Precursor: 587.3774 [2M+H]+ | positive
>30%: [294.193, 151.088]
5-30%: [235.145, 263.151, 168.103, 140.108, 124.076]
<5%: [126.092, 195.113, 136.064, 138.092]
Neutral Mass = 293.1852
Formula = C14H23N5O2
Smiles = CNC(C)c1cn(CC(=O)N2CCOCC2C2CC2)nn1
Instrument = Bruker timsTOF Pro 2
Collision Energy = stepped 20/40/60 eV
Ccs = 235.9
